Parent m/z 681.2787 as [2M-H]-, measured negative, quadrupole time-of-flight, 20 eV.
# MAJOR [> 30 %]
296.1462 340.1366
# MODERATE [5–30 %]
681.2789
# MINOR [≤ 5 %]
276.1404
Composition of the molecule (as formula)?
C20H20FNO3
Enter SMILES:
O=C(O)Cc1cccc(C(=O)NCC2(c3ccc(F)cc3)CCC2)c1
